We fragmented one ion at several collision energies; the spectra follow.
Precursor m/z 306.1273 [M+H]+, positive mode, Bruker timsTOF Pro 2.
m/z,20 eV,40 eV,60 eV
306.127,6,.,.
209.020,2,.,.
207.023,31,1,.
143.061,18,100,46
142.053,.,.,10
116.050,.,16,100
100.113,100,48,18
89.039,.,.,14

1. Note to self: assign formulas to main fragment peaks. 207.023 C9H7N2O2S+, 143.061 C9H7N2+, 142.053 C9H6N2+, 100.113 C6H14N+
2. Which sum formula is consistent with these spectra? C15H19N3O2S
3. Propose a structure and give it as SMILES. O=S(=O)(Nc1cccc2cccnc12)N1CCCCCC1
